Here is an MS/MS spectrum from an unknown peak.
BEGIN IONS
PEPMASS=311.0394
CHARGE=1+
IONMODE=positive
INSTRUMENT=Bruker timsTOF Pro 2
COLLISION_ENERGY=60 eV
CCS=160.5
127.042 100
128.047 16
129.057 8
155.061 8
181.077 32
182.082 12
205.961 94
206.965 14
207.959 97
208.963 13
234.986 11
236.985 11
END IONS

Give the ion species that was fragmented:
[M+H]+
Formula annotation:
C13H15BrN2O2
Identify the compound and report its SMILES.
COCC(O)CNc1ccc2cc(Br)ccc2n1
Known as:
1-[(6-bromoquinolin-2-yl)amino]-3-methoxypropan-2-ol
